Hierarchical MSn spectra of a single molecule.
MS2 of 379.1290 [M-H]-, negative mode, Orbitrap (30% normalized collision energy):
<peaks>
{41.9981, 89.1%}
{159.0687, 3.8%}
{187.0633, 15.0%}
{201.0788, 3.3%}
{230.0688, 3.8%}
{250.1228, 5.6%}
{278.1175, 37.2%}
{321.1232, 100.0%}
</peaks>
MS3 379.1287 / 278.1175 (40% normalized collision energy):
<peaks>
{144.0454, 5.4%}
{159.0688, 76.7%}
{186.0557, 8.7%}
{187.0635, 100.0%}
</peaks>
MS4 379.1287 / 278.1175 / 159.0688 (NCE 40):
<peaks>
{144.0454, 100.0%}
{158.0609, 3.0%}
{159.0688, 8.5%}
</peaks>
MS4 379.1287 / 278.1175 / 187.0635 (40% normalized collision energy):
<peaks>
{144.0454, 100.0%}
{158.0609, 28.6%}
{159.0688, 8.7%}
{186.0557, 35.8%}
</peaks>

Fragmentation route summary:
C21H19N2O5-, minus C3H3NO3 gives C18H16NO2-, minus C7H7 gives C11H9NO2-
formula	C21H20N2O5
smiles	CCc1c(C(=O)C(N)=O)c2c(OCC(=O)O)cccc2n1Cc1ccccc1
name	Varespladib
